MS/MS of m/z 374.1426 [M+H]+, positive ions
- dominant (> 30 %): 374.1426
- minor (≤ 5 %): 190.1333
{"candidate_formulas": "C13H29ClN3O3PS (-0.7 ppm), C20H21ClFN3O (-1.1 ppm), C10H24FN7O3S2 (-3.4 ppm), C14H25F2NO6S (-4.7 ppm); 44 CHNOPSFCl formulas within 5 ppm", "formula": "C20H21ClFN3O", "groups": "amide; benzene ring; pyridine; pyrrolidine; aryl fluoride; aryl chloride", "smiles": "O=C(CCc1ccc(F)c(Cl)c1)N1CCC2CN(c3ccccn3)CC21", "instrument": "Orbitrap ID-X", "collision_energy": "NCE 20"}
